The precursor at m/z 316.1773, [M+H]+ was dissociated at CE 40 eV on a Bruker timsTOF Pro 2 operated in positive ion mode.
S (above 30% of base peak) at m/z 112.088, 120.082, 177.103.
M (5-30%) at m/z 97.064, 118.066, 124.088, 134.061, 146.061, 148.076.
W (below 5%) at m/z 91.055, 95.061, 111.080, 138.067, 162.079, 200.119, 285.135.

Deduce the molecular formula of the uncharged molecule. C16H21N5O2
Key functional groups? amide; aniline nitrogen; benzene ring; pyrazole
Annotated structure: CNC(=O)c1cccc(NCC(=O)Nc2cc(C)nn2C)c1C
Identify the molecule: 3-({[(1,3-dimethyl-1H-pyrazol-5-yl)carbamoyl]methyl}amino)-N,2-dimethylbenzamide
